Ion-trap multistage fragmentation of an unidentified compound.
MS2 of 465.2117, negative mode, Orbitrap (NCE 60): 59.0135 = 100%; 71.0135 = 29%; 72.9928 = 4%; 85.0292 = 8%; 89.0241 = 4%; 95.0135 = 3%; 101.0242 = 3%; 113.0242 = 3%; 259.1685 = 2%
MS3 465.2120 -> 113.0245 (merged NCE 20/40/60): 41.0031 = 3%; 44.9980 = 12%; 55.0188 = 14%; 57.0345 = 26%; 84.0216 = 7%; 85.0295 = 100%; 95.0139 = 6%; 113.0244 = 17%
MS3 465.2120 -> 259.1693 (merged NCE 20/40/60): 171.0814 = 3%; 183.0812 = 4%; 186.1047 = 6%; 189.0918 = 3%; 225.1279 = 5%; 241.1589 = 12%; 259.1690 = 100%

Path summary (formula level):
C24H33O9- -(C19H28O6)-> C5H5O3-
C24H33O9- -(C7H10O7)-> C17H23O2-
Adduct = [M-H]-
Formula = C24H34O9
Class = Carbohydrates and carbohydrate conjugates
Smiles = CC(C)=CCc1cc(OC2OC(CO)C(O)C(O)C2O)cc(CC=C(C)C)c1C(O)C(=O)O
